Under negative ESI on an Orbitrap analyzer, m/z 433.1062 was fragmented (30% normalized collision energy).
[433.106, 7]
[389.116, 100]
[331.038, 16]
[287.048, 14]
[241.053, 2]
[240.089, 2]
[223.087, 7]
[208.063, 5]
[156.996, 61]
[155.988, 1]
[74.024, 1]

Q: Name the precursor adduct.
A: [M-H]-
Q: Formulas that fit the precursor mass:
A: C16H16ClFN10O2 (+1.0 ppm), C22H19N4O4P (-2.1 ppm), C20H22N2O7S (-3.0 ppm), C18H15N10O2P (+4.1 ppm); 141 CHNOPSFCl formulas within 5 ppm
Q: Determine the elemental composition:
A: C20H22N2O7S
Q: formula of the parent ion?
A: C20H21N2O7S-
Q: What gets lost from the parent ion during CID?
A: CO2 (carbon dioxide) to 389.116
Q: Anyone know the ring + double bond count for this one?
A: 11
Q: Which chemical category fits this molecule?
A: Benzene and substituted derivatives / Benzoic acids and derivatives
Q: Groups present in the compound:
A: carboxylic acid, ester, amide, aniline nitrogen, sulfonamide, benzene ring
Q: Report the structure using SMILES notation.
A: CC(C)(C)C(=O)Oc1ccc(S(=O)(=O)Nc2ccccc2C(=O)NCC(=O)O)cc1
Q: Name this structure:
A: Sivelestat
